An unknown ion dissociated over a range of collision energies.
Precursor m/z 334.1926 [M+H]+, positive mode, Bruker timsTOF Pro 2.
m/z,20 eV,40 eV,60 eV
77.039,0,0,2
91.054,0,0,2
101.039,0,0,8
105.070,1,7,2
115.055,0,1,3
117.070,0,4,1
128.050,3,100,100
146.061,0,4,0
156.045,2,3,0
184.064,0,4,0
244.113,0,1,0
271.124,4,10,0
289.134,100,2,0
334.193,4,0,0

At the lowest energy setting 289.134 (C19H17N2O+) is the base peak; at the highest, 128.050 (C9H6N+) is.
Major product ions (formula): 289.134 C19H17N2O+; 271.124 C19H15N2+; 128.050 C9H6N+
Identify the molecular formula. C21H23N3O
Tentative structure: Cc1ccc(C(CNC(=O)c2nccc3ccccc23)N(C)C)cc1
